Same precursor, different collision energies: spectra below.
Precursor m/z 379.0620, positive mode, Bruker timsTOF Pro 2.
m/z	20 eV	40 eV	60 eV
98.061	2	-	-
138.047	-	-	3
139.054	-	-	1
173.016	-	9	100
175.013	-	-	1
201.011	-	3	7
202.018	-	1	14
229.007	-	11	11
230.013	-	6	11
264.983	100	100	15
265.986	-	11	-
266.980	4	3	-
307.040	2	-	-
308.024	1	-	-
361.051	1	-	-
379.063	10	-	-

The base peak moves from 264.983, C13H7Cl2O2+, at the lowest energy to 173.016, C11H6Cl+, at the highest.
Which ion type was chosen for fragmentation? [M+H]+. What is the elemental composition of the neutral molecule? C18H16Cl2N2O3. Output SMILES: O=C1CCN(C(=O)c2c(Cl)cccc2Oc2ccccc2Cl)CCN1. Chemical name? 1-[2-chloro-6-(2-chlorophenoxy)benzoyl]-1,4-diazepan-5-one.
